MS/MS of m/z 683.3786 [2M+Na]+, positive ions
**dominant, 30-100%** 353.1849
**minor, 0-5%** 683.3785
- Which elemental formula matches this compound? C19H26N2O3
- Elemental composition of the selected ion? C38H52N4NaO6+
- MS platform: Bruker timsTOF Pro 2
- Energy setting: 20/40/60 eV combined
- Collision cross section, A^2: 244.9
